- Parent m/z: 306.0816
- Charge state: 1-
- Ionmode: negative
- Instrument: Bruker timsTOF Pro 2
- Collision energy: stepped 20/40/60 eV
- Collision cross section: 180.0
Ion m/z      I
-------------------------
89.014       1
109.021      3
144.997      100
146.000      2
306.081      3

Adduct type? [M-H]-
Predicted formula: C15H15ClFN3O
Formula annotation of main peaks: 144.997 C5H3ClFN2-
In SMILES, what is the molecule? CCNC(=O)c1ccc(CNc2ncc(Cl)cc2F)cc1
